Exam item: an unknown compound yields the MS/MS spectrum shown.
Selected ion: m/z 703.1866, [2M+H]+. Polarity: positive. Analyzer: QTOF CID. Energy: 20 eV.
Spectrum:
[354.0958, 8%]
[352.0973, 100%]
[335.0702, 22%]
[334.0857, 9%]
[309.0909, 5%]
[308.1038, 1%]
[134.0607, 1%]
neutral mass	351.0889
precursor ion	C30H35N6O10S2+
fragments	334.0857 C15H16N3O4S+
formula	C15H17N3O5S
rdbe	9
groups	carboxylic acid, amide, aniline nitrogen, sulfonamide, benzene ring
smiles	CCn1cc(S(=O)(=O)N(C)c2ccc(C(N)=O)cc2)cc1C(=O)O
name	4-[(4-carbamoylphenyl)(methyl)sulfamoyl]-1-ethyl-1H-pyrrole-2-carboxylic acid
